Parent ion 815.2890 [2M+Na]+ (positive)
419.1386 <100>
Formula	C22H21FN2O4
Instrument	Bruker timsTOF Pro 2
Collision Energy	60 eV
Ccs	277.3
